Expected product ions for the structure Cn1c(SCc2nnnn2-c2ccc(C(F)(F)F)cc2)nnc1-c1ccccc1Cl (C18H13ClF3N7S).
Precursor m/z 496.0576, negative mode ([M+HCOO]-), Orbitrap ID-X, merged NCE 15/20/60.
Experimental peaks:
strong (>30%): 184.0371 407.0349
medium (5-30%): 44.9978 57.9751 201.9940 209.9890 215.0015 224.0052 [C9H7ClN3S-] 246.9843 262.0077 450.0522 [C18H12ClF3N7S-]
weak (<5%): 257.0110 [C9H4F3N4S-]
